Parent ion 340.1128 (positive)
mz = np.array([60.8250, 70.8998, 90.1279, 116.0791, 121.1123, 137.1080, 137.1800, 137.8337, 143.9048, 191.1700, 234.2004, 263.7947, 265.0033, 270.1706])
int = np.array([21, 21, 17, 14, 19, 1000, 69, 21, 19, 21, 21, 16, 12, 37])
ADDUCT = [M+H]+
NEUTRAL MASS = 339.1053
CANDIDATE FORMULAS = C15H18FN3O3S (+0.7 ppm), C9H18ClN7O5 (-0.8 ppm), C15H16ClF2N5 (-2.1 ppm), C13H15F2N7S (-6.6 ppm), C13H22ClNO7 (-8.7 ppm); 72 CHNOPSFCl formulas within 10 ppm
FORMULA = C15H18FN3O3S
SMILES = CC1(C)NC(=O)CCC1NS(=O)(=O)Cc1ccc(F)cc1C#N
INSTRUMENT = Bruker timsTOF Pro 2
COLLISION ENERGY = 40 eV
CCS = 197.8
